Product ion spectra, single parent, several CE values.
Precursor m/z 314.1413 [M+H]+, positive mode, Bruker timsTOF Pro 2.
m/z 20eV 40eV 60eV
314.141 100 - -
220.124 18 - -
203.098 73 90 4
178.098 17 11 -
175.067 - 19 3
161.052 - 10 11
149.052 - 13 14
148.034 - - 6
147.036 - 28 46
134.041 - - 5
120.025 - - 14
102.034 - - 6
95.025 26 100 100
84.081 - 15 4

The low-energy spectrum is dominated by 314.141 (C16H17FN5O+), the high-energy spectrum by 95.025 (C4H3N2O+).
fragments: 220.124 C12H15FN3+; 203.098 C12H12FN2+; 178.098 C9H12N3O+; 175.067 C10H8FN2+; 161.052 C9H6FN2+; 149.052 C8H6FN2+; 147.036 C8H4FN2+; 120.025 C7H3FN+
formula: C16H16FN5O
smiles: c1n[nH]cc1C(=O)NC1CCCN(c2ccc(C#N)cc2F)C1
name: N-[1-(4-cyano-2-fluorophenyl)piperidin-3-yl]-1H-pyrazole-4-carboxamide
